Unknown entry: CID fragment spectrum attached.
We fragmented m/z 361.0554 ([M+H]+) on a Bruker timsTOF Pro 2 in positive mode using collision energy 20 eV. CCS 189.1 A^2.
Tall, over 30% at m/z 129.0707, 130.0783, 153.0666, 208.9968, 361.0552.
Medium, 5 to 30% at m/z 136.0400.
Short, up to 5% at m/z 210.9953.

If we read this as [M+H]+, the neutral should be 361.0554 - 1.0073 = 360.0481 Da.
Elemental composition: C17H17BrN2O2, +2.2 ppm, RDBE 10.
MS2 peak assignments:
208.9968 C10H10Br+, loss of C7H8N2O2
153.0666 C7H9N2O2+, loss of C10H9Br
136.0400 C7H6NO2+, loss of C10H12BrN
130.0783 C10H10+, loss of C7H8BrN2O2
129.0707 C10H9+, loss of C7H9BrN2O2
Each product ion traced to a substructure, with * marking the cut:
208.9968 *C1CC(c2ccc(Br)cc2)C1
153.0666 *NC(=O)c1coc(C2CC2)n1
136.0400 *C(=O)c1coc(C2CC2)n1
130.0783 *c1ccc(C2CC(*)C2)cc1
The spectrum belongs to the C17H17BrN2O2 compound O=C(NC1CC(c2ccc(Br)cc2)C1)c1coc(C2CC2)n1.
